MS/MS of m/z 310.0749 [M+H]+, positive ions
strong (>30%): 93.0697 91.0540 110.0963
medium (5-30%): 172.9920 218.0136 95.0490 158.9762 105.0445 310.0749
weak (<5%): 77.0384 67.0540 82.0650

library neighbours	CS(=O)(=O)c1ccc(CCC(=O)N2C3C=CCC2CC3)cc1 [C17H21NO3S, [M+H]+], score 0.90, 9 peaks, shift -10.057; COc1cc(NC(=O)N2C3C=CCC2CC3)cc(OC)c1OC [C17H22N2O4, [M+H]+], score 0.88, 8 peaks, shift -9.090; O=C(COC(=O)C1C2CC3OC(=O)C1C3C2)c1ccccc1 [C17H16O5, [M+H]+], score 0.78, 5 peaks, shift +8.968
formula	C16H17Cl2NO
smiles	O=C(CCc1ccc(Cl)cc1Cl)N1C2C=CCC1CC2
instrument	Orbitrap ID-X
collision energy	45% (normalized)
